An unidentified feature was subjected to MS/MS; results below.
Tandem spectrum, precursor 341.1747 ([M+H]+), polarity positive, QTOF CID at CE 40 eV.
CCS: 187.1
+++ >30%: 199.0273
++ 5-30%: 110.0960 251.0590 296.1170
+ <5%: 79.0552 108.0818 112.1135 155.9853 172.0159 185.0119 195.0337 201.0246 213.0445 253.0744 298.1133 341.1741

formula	C16H25ClN4O2
smiles	CN(C)CC1CN(c2ncc(C(=O)O)cc2Cl)CC1CN(C)C
